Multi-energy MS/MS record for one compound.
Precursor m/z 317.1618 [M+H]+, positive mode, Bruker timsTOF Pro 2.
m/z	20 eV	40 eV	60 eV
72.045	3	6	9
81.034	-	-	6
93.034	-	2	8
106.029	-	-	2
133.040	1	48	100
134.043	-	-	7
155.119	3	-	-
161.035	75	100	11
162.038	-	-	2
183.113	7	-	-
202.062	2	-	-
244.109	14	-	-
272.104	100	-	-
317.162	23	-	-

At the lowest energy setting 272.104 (C14H14N3O3+) is the base peak; at the highest, 133.040 (C7H5N2O+) is.
- Exercise: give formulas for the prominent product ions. 272.104 C14H14N3O3+; 244.109 C13H14N3O2+; 161.035 C8H5N2O2+; 133.040 C7H5N2O+
- What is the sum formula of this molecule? C16H20N4O3
- Deduced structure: C1CC(c2nc(-c3ccc(O)cc3)no2)CCN1C(=O)N(C)C
